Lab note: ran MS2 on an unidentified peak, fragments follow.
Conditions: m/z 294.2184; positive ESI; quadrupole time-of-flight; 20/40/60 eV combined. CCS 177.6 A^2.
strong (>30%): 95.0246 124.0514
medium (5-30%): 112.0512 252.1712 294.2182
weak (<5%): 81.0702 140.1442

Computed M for [M+H]+: 294.2184 - 1.0073 = 293.2111
Considering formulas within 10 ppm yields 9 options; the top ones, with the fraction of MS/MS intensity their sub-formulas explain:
C16H27N3O2 +2.7 ppm, 100%
C14H32NO3P -2.9 ppm, 99%
C11H28ClN7 +5.6 ppm, 92%
Highest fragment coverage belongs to C16H27N3O2, which deviates by +2.7 ppm and has RDBE 5.
The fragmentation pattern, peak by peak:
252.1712 C13H22N3O2+, loss of propene (C3H6)
124.0514 C5H6N3O+, loss of C11H22O
112.0512 C4H6N3O+, loss of C12H22O
95.0246 C4H3N2O+, loss of C12H25NO
These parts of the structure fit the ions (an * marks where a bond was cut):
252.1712 *n1nccc1C(=O)NCC1CCOC1C(C)(C)C
124.0514 *CNC(=O)c1ccnn1*
112.0512 *NC(=O)c1ccnn1*
95.0246 *C(=O)c1ccnn1*
The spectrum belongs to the C16H27N3O2 compound CC(C)n1nccc1C(=O)NCC1CCOC1C(C)(C)C.
